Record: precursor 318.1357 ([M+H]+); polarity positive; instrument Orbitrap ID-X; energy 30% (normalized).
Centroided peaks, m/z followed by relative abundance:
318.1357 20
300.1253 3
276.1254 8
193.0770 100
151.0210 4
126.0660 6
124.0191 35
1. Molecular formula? C15H16FN5O2
2. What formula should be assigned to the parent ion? C15H17FN5O2+
3. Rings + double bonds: 10
4. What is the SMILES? CC(=O)Nc1cnn(C2CCN(C(=O)c3ccncc3F)C2)c1
